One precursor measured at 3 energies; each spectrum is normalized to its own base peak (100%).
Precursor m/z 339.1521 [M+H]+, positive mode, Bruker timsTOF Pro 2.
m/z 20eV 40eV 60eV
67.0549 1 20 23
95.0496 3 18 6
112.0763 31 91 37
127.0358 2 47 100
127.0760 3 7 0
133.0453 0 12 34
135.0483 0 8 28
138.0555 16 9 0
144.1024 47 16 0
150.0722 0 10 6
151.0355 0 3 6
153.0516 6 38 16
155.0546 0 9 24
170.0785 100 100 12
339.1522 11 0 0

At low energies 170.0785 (C9H10F2N+) dominates the spectrum; 127.0358 (C7H5F2+) does so at high energies.
Q: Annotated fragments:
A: 170.0785 C9H10F2N+, 155.0546 C8H7F2N+, 153.0516 C9H7F2+, 144.1024 C7H14NO2+, 138.0555 C7H8NO2+, 135.0483 C8H6FN+, 133.0453 C9H6F+, 127.0358 C7H5F2+
Q: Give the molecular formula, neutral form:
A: C17H20F2N2O3
Q: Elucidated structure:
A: COC(=O)C1CCC(NC(=O)NC2CC2c2c(F)cccc2F)C1
